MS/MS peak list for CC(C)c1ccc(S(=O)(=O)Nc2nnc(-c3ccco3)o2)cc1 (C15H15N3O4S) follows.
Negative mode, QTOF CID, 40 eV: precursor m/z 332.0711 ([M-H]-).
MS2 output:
223.0553 999
183.0489 694
119.0868 316
208.0315 138
149.0233 126
207.0232 74
135.0811 60
79.0193 49
63.9628 33
Ion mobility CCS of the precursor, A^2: 181.6
